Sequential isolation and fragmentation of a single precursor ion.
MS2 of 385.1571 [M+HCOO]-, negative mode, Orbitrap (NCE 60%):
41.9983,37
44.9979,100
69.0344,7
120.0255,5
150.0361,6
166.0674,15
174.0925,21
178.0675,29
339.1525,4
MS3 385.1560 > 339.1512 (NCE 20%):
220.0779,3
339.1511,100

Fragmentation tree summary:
C21H22FN2O4- -(CH2O2)-> C20H20FN2O2-
- Formula: C20H21FN2O2
- Structure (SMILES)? Cc1ccc(CN2CC(C(=O)CNc3ccc(F)cc3)CC2=O)cc1
